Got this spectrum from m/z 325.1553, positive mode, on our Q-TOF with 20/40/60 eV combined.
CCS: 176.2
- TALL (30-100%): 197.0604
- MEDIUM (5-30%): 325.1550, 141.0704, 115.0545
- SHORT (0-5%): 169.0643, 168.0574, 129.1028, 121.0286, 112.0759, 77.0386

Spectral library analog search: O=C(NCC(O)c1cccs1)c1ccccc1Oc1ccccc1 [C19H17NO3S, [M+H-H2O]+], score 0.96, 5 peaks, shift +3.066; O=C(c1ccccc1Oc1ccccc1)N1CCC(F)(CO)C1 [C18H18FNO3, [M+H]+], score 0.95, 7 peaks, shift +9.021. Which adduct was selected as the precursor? [M+H]+. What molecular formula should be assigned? C19H20N2O3. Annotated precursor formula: C19H21N2O3+. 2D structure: NC(=O)CC1CCN(C(=O)c2ccccc2Oc2ccccc2)C1. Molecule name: 2-[1-(2-phenoxybenzoyl)pyrrolidin-3-yl]acetamide.
